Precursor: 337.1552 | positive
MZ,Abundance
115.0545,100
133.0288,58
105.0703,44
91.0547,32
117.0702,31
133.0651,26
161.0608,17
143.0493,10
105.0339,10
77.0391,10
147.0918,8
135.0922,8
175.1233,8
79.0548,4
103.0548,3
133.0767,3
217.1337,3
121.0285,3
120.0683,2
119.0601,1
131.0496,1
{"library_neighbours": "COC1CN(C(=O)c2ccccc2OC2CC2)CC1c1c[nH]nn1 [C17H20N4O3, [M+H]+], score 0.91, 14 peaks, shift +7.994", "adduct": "[M+H]+", "neutral_mass": "336.1474", "formula": "C20H20N2O3", "fragments": "161.0608 C10H9O2+, 143.0493 C10H7O+, 133.0651 C9H9O+, 133.0288 C8H5O2+, 117.0702 C9H9+, 115.0545 C9H7+, 105.0703 C8H9+, 91.0547 C7H7+", "diagnostic_ions": "105.0339 = benzoyl; 77.0391 = phenyl", "smiles": "CN1C(=O)CCN(C(=O)c2ccccc2OC2CC2)c2ccccc21", "instrument": "Bruker timsTOF Pro 2", "collision_energy": "40 eV", "ccs": "177.4"}
